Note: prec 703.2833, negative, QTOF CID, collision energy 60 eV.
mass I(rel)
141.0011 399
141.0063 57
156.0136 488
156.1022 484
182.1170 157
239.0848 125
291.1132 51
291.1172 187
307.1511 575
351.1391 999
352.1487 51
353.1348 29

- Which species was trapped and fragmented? [2M-H]-
- Mass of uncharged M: 352.1457
- what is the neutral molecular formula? C17H24N2O4S
- Major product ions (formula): 291.1172 C15H19N2O2S-, 239.0848 C11H15N2O2S-, 182.1170 C10H16NO2-, 156.1022 C8H14NO2-, 156.0136 C6H6NO2S-, 141.0011 C6H5O2S-
- Structure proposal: C1CN(CC2(CC(=O)O)CC2)CCN(S(=O)(=O)c2ccccc2)C1
